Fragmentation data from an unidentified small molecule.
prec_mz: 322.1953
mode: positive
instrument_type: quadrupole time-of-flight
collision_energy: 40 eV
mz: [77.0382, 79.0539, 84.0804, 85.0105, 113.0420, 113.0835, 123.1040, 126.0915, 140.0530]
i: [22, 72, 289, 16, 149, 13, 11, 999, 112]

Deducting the [M+H]+ adduct from the precursor gives 322.1953 - 1.0073 = 321.1880 Da.
18 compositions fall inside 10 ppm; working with C17H27N3OS (+1.7 ppm; RDBE 6).
The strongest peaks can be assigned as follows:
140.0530 C7H10NS+, loss of C10H18N2O
126.0915 C7H12NO+, loss of C10H16N2S
84.0804 C5H10N+, loss of C12H18N2OS
79.0539 C6H7+, loss of C11H21N3OS
This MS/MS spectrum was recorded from CC(=O)N(CC1CCCN1Cc1ncc(C(C)C)s1)C1CC1, which has the formula C17H27N3OS.
